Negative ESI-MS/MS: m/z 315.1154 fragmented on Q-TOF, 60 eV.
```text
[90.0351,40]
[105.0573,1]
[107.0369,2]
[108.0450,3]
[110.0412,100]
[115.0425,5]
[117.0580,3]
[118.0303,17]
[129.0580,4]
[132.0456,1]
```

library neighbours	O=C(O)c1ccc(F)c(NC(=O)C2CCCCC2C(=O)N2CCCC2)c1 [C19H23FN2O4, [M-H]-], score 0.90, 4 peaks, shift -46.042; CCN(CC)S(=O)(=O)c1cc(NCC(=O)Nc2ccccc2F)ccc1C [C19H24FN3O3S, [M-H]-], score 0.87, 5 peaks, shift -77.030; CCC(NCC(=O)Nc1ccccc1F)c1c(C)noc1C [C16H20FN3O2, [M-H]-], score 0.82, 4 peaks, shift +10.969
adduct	[M-H]-
neutral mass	316.1223
formula	C17H17FN2O3
smiles	COC(=O)c1ccc(C)c(NCC(=O)Nc2ccccc2F)c1
